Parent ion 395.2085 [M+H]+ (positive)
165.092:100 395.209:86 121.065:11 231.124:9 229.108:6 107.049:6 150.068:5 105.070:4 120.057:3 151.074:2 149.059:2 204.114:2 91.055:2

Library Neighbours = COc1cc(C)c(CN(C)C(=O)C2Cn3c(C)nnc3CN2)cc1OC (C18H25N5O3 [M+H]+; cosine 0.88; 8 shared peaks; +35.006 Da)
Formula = C22H26N4O3
Diagnostic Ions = 121.065 = methoxybenzyl, 107.049 = hydroxybenzyl, 91.055 = benzyl/tropylium
Smiles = COc1cc(C)c(CN(C)c2ccc(-c3nc(C)c(C)c(=O)[nH]3)cn2)cc1OC
Instrument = Bruker timsTOF Pro 2
Collision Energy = stepped 20/40/60 eV
Ccs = 209.1
